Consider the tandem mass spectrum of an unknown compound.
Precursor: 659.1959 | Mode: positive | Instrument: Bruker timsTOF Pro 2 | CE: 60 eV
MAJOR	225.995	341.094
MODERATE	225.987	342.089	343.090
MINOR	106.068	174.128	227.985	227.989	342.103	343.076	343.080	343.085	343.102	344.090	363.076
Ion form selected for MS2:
[2M+Na]+
Best-fit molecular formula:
C16H18N2O3S
What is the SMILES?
O=C(NCC1CCCOC1)c1ccc(-c2cccs2)[nH]c1=O
State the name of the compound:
N-[(oxan-3-yl)methyl]-2-oxo-6-(thiophen-2-yl)-1,2-dihydropyridine-3-carboxamide
